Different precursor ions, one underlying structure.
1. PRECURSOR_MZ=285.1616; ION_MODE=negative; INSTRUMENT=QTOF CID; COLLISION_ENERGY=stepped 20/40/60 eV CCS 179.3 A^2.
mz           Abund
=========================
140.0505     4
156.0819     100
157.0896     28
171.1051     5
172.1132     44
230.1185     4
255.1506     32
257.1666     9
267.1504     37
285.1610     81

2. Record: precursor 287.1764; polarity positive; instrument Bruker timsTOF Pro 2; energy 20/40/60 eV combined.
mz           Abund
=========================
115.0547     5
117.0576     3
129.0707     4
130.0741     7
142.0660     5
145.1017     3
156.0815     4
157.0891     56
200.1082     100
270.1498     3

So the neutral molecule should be 286.1689 from 285.1616 as [M-H]-, 286.1691 from 287.1764 as [M+H]+.
Formula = C17H22N2O2
Fragments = from the [M-H]- precursor, 267.1504 C17H19N2O-; 255.1506 C16H19N2O-; 172.1132 C12H14N-; 157.0896 C11H11N-; 156.0819 C11H10N-
Name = 5-tert-butyl-N-[(2R)-1-hydroxybut-3-en-2-yl]-1H-indole-2-carboxamide
Smiles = c1(C(C)(C)C)ccc2[nH]c(C(=O)NC(C=C)CO)cc2c1
